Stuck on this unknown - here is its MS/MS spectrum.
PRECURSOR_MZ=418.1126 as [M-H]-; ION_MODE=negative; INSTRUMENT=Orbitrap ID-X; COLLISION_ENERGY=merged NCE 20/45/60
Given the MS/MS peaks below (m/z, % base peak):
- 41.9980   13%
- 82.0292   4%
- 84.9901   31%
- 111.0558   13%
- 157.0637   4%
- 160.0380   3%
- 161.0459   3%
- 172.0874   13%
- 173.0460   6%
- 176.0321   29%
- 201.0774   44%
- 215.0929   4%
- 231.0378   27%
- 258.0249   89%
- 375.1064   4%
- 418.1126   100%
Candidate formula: C19H16F3N5O3
SMILES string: O=C(Cn1nc(-c2cccnc2)n(C2CC2)c1=O)Nc1ccc(OC(F)(F)F)cc1
